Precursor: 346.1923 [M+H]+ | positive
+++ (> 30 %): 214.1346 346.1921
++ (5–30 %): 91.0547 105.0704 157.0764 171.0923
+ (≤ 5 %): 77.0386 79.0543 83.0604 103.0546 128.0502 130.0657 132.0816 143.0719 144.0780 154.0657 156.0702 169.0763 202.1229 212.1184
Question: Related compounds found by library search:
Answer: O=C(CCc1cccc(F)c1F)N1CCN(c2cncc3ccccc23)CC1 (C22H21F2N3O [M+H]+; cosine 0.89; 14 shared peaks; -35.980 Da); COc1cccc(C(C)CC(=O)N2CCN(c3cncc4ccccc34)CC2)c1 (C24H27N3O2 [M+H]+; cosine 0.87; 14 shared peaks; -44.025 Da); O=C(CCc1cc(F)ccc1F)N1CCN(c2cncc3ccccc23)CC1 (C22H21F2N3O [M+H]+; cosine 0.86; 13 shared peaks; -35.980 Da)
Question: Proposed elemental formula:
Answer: C22H23N3O
Question: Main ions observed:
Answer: 214.1346 C13H16N3+, 171.0923 C11H11N2+, 169.0763 C11H9N2+, 157.0764 C10H9N2+, 130.0657 C9H8N+, 105.0704 C8H9+, 91.0547 C7H7+, 83.0604 C4H7N2+
Question: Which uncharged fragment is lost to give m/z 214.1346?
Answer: C9H8O
Question: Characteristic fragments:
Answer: 91.0547 = benzyl/tropylium
Question: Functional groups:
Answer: amide, benzene ring, pyridine, piperazine
Question: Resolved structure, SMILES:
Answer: c1cccc2c(N3CCN(C(=O)CCc4ccccc4)CC3)cncc12
Question: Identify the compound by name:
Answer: 1-[4-(isoquinolin-4-yl)piperazin-1-yl]-3-phenylpropan-1-one
Question: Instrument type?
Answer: Bruker timsTOF Pro 2
Question: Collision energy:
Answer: stepped 20/40/60 eV
Question: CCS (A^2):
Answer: 176.2
